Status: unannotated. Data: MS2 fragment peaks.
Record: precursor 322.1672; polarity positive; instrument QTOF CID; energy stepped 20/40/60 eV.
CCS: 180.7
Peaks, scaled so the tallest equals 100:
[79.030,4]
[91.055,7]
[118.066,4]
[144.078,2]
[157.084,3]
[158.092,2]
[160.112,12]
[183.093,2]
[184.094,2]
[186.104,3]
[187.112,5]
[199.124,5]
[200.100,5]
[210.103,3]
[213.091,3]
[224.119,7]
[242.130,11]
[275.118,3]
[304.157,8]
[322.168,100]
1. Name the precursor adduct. [M+H]+
2. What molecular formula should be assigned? C18H19N5O
3. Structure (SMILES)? CCCc1c(NC(=O)c2cnccn2)cnn1-c1cccc(C)c1
